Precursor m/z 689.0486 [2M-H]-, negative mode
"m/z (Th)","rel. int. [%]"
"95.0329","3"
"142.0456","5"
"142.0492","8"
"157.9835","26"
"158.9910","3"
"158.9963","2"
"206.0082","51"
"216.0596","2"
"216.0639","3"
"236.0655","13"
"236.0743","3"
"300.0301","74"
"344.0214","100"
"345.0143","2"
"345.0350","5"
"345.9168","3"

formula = C14H10F3NO4S
precursor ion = C28H19F6N2O8S2-
rdbe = 9
smiles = O=S(=O)(c1cc(C(=O)O)ccc1F)N(C)c1ccc(F)c(F)c1
instrument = Bruker timsTOF Pro 2
collision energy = 40 eV
ccs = 232.9
